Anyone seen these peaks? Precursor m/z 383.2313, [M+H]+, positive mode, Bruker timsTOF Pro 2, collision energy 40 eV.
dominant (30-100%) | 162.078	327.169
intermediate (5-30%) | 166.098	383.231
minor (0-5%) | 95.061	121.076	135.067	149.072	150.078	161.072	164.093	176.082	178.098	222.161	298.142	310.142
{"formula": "C19H26N8O", "fragments": "327.169 C15H19N8O+, 166.098 C8H12N3O+, 162.078 C7H8N5+", "neutral_losses": "C4H8 (butene) to 327.169", "smiles": "Cc1nnc2ccc(NCC3CC(=O)N(C(C)(C)C)C3c3cnn(C)c3)nn12"}
